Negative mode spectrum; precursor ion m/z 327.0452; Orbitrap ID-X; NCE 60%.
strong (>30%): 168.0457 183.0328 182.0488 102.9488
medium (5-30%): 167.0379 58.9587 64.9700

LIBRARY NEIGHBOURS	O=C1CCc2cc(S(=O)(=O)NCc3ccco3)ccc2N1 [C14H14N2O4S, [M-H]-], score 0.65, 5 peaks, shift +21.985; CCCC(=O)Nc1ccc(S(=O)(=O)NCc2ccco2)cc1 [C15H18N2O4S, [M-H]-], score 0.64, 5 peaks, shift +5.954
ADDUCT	[M-H]-
FORMULA	C16H12N2O4S
PRECURSOR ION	C16H11N2O4S-
FRAGMENTS	168.0457 C11H6NO-, 64.9700 HO2S-
GROUPS	lactam, sulfonamide, benzene ring, furan
SMILES	O=C1Nc2ccc(S(=O)(=O)NCc3ccco3)c3cccc1c23
